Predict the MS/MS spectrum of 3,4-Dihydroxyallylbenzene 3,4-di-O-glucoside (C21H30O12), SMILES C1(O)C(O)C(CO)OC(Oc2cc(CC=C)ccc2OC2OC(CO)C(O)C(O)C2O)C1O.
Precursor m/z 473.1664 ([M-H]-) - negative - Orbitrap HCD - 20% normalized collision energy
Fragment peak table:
473.1658 30
323.0967 89
311.1123 121
221.0659 32
179.0558 43
149.0606 999
125.0242 35
119.0348 61
101.0243 60
89.0242 85
71.0135 30
59.0135 44
